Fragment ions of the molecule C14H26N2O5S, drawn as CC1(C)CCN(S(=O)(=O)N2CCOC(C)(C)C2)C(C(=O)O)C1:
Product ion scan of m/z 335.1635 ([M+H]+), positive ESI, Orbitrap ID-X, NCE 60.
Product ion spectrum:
mz,intensity,formula
55.054,40,C4H7+
56.049,70,C3H6N+
84.080,98,C5H10N+
94.065,20,C6H8N+
96.080,17,C6H10N+
112.112,100,C7H14N+
114.091,19,C6H12NO+
136.006,39,C3H6NO3S+
